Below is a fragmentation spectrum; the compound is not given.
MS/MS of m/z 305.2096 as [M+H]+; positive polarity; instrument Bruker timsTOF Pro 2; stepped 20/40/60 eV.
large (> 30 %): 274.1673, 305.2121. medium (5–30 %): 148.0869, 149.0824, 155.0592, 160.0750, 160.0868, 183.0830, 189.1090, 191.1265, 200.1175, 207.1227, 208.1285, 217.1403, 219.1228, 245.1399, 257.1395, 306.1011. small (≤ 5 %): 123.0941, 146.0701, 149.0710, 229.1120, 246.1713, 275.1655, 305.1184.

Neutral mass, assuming [M+H]+: 305.2096 - 1.0073 = 304.2023 Da.
10 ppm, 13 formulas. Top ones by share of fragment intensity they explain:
C12H25FN6O2 +0.1 ppm, 57%
C15H24N6O +3.8 ppm, 71%
C10H24F4N6 +8.1 ppm, 53%
C14H28N2O5 +8.2 ppm, 66%
Formula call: C15H24N6O | +3.8 ppm | RDBE 7
Main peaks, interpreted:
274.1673 C14H20N5O+, loss of CH5N
207.1227 C10H15N4O+, loss of C5H10N2
149.0824 C7H9N4+, loss of C8H16N2O
148.0869 C8H10N3+, loss of C7H15N3O
146.0701 C8H8N3+, loss of C7H17N3O
Substructure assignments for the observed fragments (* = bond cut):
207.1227 *C(=O)Nc1cnn(CCN(CC)CC)c1
Compound: n1cc(NC(=O)Cn2cc(C)cn2)cn1CCN(CC)CC; Formula: C15H24N6O
